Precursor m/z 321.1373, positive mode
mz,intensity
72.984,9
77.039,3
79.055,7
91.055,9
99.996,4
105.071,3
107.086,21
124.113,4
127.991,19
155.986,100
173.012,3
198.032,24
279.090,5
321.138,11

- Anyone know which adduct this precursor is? [M+H-H2O]+
- What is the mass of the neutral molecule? 338.1397
- Formulas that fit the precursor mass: C17H23ClN2O3 (+2.6 ppm), C11H18N10OS (+6.0 ppm), C14H23FO8 (+8.6 ppm), C16H20F2N4S (+8.6 ppm), C10H22N6O5S (+9.9 ppm); 54 CHNOPSFCl formulas within 10 ppm
- Formula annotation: C17H23ClN2O3
- Please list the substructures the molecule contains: amide; alcohol; pyridine; aryl chloride
- Molecular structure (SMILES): CC(C)Oc1ncc(C(=O)NCC2(C3(O)CCC3)CC2)cc1Cl
- MS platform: Bruker timsTOF Pro 2
- Which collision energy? 20/40/60 eV combined
- Collision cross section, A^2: 182.2
